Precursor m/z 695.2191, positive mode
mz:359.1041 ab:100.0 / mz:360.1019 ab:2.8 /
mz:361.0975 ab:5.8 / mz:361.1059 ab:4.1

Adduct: [2M+Na]+
Formula: C16H20N2O4S
Precursor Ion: C32H40N4NaO8S2+
Instrument: Bruker timsTOF Pro 2
Collision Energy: 40 eV
Ccs: 241.0
